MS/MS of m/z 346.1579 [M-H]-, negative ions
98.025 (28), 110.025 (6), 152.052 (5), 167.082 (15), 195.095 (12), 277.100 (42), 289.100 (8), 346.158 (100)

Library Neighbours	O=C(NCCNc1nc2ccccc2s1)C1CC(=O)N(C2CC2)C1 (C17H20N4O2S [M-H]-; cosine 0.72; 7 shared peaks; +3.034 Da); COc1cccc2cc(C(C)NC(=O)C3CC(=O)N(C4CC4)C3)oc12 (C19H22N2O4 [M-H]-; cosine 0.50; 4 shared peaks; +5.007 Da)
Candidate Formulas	C20H26ClNO2 (-0.1 ppm), C18H22FN3O3 (+1.9 ppm), C17H27ClFNO3 (-3.4 ppm), C10H26FN5O5S (+3.8 ppm), C17H30ClNO2S (-9.8 ppm); 52 CHNOPSFCl formulas within 10 ppm
Formula	C18H22FN3O3
Fragments	289.100 C15H14FN2O3-; 277.100 C14H14FN2O3-; 195.095 C10H12FN2O-; 167.082 C8H11N2O2-; 152.052 C8H7FNO-; 110.025 C5H4NO2-; 98.025 C4H4NO2-
Groups	amide; lactam; benzene ring; aryl fluoride
Smiles	Cc1ccc(C(=O)NCCNC(=O)C2CC(=O)N(C3CC3)C2)cc1F
Instrument	Bruker timsTOF Pro 2
Collision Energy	20 eV
Ccs	185.5
